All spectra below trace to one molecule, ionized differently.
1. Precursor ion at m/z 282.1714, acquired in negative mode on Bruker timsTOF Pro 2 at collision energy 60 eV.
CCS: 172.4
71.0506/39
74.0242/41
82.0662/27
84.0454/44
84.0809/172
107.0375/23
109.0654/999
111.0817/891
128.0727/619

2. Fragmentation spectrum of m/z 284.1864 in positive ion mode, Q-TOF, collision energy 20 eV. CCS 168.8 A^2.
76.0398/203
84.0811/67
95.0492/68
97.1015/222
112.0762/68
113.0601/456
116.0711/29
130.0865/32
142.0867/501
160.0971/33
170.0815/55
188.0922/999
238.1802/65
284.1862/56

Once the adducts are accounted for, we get 283.1787 from 282.1714 as [M-H]-, 283.1791 from 284.1864 as [M+H]+.
Question: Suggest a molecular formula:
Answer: C15H25NO4
Question: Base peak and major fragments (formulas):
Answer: from the [M-H]- precursor, 128.0727 C6H10NO2-; 111.0817 C7H11O-; 109.0654 C7H9O-; 84.0809 C5H10N-; 84.0454 C4H6NO-
Question: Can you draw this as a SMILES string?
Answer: CC1CCC(OCC(=O)NC(C)(C(=O)O)C2CC2)CC1
